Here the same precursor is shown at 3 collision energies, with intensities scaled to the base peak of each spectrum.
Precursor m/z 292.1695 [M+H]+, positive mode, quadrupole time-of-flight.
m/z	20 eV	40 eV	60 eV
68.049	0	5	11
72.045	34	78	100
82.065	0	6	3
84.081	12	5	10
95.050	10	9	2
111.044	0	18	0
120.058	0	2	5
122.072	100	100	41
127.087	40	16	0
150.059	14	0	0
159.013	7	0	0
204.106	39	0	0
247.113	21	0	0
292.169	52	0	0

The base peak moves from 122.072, C6H8N3+, at the lowest energy to 72.045, C3H6NO+, at the highest.
{"fragments": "247.113 C10H19N2O3S+; 204.106 C9H18NO2S+; 150.059 C5H12NO2S+; 127.087 C6H11N2O+; 122.072 C6H8N3+; 95.050 C6H7O+; 84.081 C5H10N+; 72.045 C3H6NO+", "formula": "C12H25N3O3S", "smiles": "C1CC(NC(=O)N(C)C)CCN1S(=O)(=O)CC(C)C"}
